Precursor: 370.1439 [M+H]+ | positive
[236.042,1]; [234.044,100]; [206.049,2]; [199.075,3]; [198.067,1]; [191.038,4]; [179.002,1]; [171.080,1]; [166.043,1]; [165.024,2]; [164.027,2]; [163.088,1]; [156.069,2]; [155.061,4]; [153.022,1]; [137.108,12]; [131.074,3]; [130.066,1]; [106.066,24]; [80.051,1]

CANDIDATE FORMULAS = C19H20ClN5O (+2.7 ppm), C10H24N7O4PS (+4.9 ppm), C13H25ClFN5O2S (-9.6 ppm); 86 CHNOPSFCl formulas within 10 ppm
FORMULA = C19H20ClN5O
RDBE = 12
SMILES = Cc1cn(-c2ccccc2Cl)nc1NC(=O)N(C)C(C)c1ccccn1
INSTRUMENT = Bruker timsTOF Pro 2
COLLISION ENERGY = 40 eV
CCS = 186.9
